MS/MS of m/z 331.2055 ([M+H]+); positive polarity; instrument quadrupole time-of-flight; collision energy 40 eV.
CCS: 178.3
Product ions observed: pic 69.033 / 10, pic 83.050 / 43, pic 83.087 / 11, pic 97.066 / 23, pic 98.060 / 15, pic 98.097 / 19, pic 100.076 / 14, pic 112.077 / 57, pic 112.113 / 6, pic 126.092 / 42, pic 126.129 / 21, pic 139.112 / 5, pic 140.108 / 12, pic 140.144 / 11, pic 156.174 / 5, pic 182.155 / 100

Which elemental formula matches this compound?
C16H30N2O3S
What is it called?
N-[2-(cyclopropanesulfonyl)ethyl]-3,3,5,5-tetramethylazepane-1-carboxamide
Write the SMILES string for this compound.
CC1(C)CCN(C(=O)NCCS(=O)(=O)C2CC2)CC(C)(C)C1
